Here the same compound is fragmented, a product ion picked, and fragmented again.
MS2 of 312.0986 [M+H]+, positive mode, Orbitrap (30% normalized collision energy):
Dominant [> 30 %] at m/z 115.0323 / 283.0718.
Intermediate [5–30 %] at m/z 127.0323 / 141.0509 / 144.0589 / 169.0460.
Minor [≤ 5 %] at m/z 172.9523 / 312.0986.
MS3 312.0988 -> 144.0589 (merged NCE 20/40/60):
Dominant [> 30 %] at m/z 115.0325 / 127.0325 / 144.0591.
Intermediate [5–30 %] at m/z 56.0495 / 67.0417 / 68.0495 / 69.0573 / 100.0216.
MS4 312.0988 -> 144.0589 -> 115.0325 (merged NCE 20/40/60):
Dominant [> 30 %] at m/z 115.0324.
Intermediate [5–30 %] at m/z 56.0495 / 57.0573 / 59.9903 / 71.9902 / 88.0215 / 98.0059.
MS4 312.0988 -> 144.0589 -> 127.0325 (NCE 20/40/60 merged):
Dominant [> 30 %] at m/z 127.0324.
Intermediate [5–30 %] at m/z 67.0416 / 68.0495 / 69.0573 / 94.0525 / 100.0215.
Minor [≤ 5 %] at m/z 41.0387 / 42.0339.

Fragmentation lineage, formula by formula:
C14H16F2N3OS+ -(C9H6F2O)-> C5H10N3S+ -(CH3N)-> C4H7N2S+
C14H16F2N3OS+ -(C9H6F2O)-> C5H10N3S+ -(H3N)-> C5H7N2S+
1. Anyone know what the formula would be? C14H15F2N3OS
2. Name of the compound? Etamicastat
3. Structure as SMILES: NCCc1c[nH]c(=S)n1C1COc2c(F)cc(F)cc2C1
